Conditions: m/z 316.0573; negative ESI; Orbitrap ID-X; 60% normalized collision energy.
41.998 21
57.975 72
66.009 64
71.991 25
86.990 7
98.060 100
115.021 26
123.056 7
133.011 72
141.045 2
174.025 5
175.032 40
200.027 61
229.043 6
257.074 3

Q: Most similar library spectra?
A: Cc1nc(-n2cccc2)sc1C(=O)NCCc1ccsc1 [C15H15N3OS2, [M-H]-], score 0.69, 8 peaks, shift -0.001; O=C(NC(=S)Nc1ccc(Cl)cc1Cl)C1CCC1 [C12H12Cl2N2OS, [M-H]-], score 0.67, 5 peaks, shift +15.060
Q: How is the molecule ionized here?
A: [M-H]-
Q: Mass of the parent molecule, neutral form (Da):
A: 317.0657
Q: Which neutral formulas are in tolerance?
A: C14H11N3O6 (-0.7 ppm), C13H17FNO3PS (-1.6 ppm), C15H15N3OS2 (-3.4 ppm), C9H20ClN3O3S2 (+3.5 ppm), C14H14ClF2NO3 (+4.9 ppm); 31 CHNOPSFCl formulas within 5 ppm
Q: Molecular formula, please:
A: C15H15N3OS2
Q: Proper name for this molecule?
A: N-[(4-phenyl-1,3-thiazol-2-yl)carbamothioyl]cyclobutanecarboxamide
Q: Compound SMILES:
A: c1ccccc1-c1csc(NC(=S)NC(=O)C2CCC2)n1
